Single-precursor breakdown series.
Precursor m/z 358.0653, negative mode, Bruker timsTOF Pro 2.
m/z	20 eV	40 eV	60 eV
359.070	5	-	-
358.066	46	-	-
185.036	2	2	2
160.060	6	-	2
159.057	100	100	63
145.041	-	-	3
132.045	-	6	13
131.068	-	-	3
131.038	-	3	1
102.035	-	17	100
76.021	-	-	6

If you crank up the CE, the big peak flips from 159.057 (C9H7N2O-) to 102.035 (C7H4N-).
Question: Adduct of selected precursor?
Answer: [M-H]-
Question: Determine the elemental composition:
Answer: C17H11F2N3O4
Question: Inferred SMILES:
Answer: O=C(Cc1n[nH]c(=O)c2ccccc12)Nc1ccc2c(c1)OC(F)(F)O2
